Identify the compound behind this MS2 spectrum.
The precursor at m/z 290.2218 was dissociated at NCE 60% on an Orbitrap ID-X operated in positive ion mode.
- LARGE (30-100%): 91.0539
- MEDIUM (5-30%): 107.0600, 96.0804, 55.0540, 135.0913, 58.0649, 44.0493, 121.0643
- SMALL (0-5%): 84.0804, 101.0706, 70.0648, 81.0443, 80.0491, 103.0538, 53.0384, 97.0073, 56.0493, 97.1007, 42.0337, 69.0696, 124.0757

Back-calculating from [M+H]+, 290.2218 - 1.0073 yields a neutral mass of 289.2145 Da.
Formula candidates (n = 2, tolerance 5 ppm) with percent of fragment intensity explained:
C10H24FN9 +2.3 ppm, 31%
C17H27N3O -3.1 ppm, 99%
Second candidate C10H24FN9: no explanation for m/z 101.0706. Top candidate C17H27N3O: C4H9N2O+.
C17H27N3O explains the most fragment signal, so it is taken as the formula (-3.1 ppm, 6 rings plus double bonds).
Explained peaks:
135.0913 C8H11N2+, loss of C9H17NO
107.0600 C6H7N2+, loss of C11H21NO
96.0804 C6H10N+, loss of C11H18N2O
91.0539 C7H7+, loss of C10H21N3O; benzyl/tropylium
55.0540 C4H7+, loss of C13H21N3O
With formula C17H27N3O, the structure that explains the spectrum is CCC(NC1CCN(CC(=O)NC)CC1)c1ccccc1.
